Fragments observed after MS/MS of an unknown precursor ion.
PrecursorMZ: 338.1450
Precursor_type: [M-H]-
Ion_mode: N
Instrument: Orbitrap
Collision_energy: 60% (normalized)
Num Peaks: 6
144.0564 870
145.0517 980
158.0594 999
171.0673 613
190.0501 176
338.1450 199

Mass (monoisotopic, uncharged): 339.1518. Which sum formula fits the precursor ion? C18H20N5S-. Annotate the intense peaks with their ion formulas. 171.0673 C9H7N4-; 158.0594 C8H6N4-; 145.0517 C7H5N4-; 144.0564 C8H6N3-. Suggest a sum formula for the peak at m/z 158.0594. C8H6N4-. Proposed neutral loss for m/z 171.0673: C9H13NS. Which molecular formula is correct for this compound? C18H21N5S. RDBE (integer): 11. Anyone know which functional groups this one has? tertiary amine; aniline nitrogen; pyridine; piperidine; thiophene; pyrimidine. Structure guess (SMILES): c1csc(C2CCN(CCNc3ncnc4cnccc34)CC2)c1.
